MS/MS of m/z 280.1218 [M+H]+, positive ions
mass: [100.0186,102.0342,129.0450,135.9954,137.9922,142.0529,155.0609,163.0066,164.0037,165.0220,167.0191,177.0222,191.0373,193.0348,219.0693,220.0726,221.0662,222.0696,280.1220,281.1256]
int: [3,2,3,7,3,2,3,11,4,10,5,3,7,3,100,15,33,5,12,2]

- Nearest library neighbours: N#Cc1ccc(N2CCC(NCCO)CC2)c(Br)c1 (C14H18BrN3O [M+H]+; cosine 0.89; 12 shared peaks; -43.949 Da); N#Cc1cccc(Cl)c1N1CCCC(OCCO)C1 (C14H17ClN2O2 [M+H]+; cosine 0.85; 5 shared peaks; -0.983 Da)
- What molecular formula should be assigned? C14H18ClN3O
- Which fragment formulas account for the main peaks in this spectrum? 219.0693 C12H12ClN2+, 191.0373 C10H8ClN2+, 165.0220 C8H6ClN2+, 163.0066 C8H4ClN2+, 135.9954 C7H3ClN+
- Which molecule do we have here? 2-chloro-4-{4-[(2-hydroxyethyl)amino]piperidin-1-yl}benzonitrile
- Please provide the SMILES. N#Cc1ccc(N2CCC(NCCO)CC2)cc1Cl
- MS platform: Bruker timsTOF Pro 2
- CE: stepped 20/40/60 eV
- Collision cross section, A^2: 173.3
